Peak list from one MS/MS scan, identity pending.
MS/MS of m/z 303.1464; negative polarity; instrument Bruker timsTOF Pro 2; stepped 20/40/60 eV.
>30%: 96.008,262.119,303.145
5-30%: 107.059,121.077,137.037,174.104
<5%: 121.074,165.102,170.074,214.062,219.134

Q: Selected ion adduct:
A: [M-H]-
Q: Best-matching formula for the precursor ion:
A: C15H19N4O3-
Q: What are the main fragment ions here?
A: 262.119 C13H16N3O3-, 174.104 C10H12N3-, 121.077 C7H9N2-
Q: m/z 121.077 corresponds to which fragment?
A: C7H9N2-
Q: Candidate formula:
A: C15H20N4O3
Q: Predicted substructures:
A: amide; pyrazole
Q: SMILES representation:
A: Cc1cc(CNC(=O)c2c3c(nn2C)C(C)OC(C)C3)on1
